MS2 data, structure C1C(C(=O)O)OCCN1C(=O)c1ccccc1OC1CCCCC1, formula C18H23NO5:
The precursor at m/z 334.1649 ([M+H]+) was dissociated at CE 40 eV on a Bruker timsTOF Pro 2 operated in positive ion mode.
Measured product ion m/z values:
(86.0608 11) <C4H8NO+>
(93.0343 4) <C6H5O+>
(121.0289 100) <C7H5O2+>
(132.0661 20) <C5H10NO3+>
